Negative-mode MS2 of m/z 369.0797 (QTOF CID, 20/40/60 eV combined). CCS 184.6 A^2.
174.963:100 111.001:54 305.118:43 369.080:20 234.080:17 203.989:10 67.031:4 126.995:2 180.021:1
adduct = [M-H]-
formula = C15H19ClN4O3S
smiles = CN(CC(=O)NCCCn1ccnc1)S(=O)(=O)c1ccc(Cl)cc1
